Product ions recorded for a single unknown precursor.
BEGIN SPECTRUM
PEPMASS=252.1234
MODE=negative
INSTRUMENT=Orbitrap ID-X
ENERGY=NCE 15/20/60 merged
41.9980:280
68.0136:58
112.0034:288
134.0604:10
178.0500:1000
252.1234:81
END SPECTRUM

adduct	[M-H]-
formula	C13H19NO4
smiles	CC(C)(C)OC(=O)NC1C2C=CC(C2)C1C(=O)O
